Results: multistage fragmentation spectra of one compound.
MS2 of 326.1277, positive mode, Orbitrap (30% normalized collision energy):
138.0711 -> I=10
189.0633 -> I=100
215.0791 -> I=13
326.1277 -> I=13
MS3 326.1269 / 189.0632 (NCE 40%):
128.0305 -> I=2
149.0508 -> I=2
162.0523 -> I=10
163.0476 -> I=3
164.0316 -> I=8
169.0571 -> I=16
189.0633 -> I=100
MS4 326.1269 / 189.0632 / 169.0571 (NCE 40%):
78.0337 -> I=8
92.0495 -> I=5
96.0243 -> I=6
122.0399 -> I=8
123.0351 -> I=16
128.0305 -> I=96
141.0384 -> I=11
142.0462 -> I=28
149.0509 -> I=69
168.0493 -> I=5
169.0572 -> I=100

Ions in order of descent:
C16H16F4N3+, minus C8H8FN gives C8H8F3N2+, minus FH gives C8H7F2N2+
Adduct	[M+H]+
Formula	C16H15F4N3
Smiles	c1(N2CCN(c3ccccc3F)CC2)cc(C(F)(F)F)ccn1
